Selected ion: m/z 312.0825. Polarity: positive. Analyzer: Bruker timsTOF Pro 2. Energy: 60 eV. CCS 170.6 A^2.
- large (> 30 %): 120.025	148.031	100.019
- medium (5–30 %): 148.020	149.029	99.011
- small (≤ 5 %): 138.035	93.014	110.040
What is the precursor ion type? [M+H]+
Top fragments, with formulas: 148.020 C8H3FNO+, 138.035 C7H5FNO+, 120.025 C7H3FN+, 100.019 C7H2N+, 93.014 C6H2F+
Which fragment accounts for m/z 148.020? C8H3FNO+
Q: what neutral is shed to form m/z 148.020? C5H12N2O2S
Which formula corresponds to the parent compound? C13H14FN3O3S
How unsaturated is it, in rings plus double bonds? 8
Contained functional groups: amide; nitrile; sulfonamide; benzene ring; pyrrolidine; aryl fluoride
Please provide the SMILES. CNS(=O)(=O)C1CCN(C(=O)c2ccc(F)c(C#N)c2)C1
